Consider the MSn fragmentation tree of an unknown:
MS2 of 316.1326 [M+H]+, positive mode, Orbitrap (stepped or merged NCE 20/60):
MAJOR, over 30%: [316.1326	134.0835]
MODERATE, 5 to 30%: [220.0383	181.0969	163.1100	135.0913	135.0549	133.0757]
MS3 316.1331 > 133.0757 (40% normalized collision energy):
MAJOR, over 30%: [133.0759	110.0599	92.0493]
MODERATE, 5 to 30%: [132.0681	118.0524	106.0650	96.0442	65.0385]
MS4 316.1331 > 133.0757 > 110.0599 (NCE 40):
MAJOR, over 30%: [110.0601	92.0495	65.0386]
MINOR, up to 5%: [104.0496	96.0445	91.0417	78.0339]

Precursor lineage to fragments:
C13H22N3O4S+ -(C5H13NO4S)-> C8H9N2+
1. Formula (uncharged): C13H21N3O4S
2. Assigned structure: CCCS(=O)(=O)N1CCCC(c2nc(C(=O)O)c(C)[nH]2)C1
